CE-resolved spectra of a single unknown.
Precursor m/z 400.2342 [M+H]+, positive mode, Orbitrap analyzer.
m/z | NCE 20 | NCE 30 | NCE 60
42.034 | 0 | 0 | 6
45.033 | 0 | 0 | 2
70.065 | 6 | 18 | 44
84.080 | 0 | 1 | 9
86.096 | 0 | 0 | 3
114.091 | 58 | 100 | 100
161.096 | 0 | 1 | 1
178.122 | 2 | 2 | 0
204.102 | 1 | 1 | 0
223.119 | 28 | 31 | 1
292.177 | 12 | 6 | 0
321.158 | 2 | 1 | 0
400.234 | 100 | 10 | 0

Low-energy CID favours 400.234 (C21H30N5O3+), whereas high-energy CID favours 114.091 (C6H12NO+).
{"fragments": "292.177 C14H22N5O2+, 223.119 C10H15N4O2+, 114.091 C6H12NO+, 70.065 C4H8N+", "formula": "C21H29N5O3", "smiles": "O1CCN(CCn2cc(NC(=O)N3CCCC3c3ccc(OC)cc3)cn2)CC1"}
